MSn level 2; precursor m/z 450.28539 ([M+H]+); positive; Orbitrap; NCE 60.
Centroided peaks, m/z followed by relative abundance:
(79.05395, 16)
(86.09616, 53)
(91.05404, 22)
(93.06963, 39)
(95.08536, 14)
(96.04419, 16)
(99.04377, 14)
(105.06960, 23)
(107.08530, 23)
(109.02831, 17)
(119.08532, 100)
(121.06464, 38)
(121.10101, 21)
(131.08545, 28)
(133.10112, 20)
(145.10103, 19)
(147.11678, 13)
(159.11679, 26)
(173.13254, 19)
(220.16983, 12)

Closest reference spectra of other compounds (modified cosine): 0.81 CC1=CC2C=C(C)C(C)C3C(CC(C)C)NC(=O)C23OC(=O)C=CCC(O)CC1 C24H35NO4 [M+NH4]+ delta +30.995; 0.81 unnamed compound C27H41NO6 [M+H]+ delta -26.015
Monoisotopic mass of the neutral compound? 449.2777
Candidate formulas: C25H39NO6 (+0.8 ppm), C23H41F2NO3S (+1.3 ppm), C19H40FN7S2 (+2.3 ppm), C19H40F4N3O2P (-2.9 ppm), C20H41Cl2N7 (-4.3 ppm); 28 CHNOPSFCl formulas within 5 ppm
Empirical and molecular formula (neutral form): C25H39NO6
Main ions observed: 131.08545 C10H11+; 121.06464 C8H9O+; 119.08532 C9H11+; 93.06963 C7H9+; 86.09616 C5H12N+
Which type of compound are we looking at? Isoindolines
Substructures: ester, lactam, alcohol, methoxy
What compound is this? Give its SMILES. C12C(CC(C)C)NC(=O)C1(O)C(C=C(C)CCC(O)C(O)C=CC(=O)OC)C=C(C)C2C
Structure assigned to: Amiaspochalasin I
Which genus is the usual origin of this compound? Aspergillus
